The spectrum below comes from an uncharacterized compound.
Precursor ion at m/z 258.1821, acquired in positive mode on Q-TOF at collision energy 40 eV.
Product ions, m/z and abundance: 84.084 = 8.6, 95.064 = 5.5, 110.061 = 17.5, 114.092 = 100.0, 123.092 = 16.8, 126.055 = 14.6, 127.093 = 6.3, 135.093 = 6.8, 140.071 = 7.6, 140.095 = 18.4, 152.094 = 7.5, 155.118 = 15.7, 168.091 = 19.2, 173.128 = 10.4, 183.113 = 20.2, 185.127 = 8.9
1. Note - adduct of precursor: [M+H]+
2. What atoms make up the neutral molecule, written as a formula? C12H23N3O3
3. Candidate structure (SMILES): CNC(=O)C1(COC)CCCN1C(=O)CN(C)C
